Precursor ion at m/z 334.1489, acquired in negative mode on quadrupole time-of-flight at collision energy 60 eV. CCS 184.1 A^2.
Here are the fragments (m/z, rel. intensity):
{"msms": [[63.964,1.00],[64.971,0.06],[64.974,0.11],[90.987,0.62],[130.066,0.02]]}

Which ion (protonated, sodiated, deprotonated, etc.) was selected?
[M-H]-
Neutral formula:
C18H25NO3S
Groups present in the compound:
amide; sulfone; benzene ring
Structure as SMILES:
O=C(NC1CCCCC1Cc1ccccc1)C1CCS(=O)(=O)C1
